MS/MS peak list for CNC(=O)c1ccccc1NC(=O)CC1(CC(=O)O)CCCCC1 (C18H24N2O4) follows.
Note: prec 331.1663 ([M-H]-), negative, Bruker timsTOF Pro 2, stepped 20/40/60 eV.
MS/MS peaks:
# ProductMz, Abund
92.0499, 76
137.0971, 13
149.0721, 98
173.0716, 10
181.0864, 5
269.1657, 8
287.1759, 5
313.1553, 39
331.1660, 100
CCS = 179.6
